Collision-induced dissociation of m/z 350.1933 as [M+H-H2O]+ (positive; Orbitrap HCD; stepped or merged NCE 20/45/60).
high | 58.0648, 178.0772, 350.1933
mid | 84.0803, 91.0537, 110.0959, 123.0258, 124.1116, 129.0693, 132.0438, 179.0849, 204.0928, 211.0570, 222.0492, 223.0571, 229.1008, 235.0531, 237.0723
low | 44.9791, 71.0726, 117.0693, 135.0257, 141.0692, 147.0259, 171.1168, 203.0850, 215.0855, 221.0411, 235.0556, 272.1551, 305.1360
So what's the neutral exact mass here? 367.1970
Deduce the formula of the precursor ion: C23H28NS+
Q: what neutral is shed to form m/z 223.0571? C8H17N
Write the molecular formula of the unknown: C23H29NOS
Putative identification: 11-)2-)(dimethylamino)methyl(cyclohexyl(-6H-benzo)c()1(benzothiepin-11-ol
Predicted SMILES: CN(C)CC1CCCCC1C1(O)c2ccccc2CSc2ccccc21
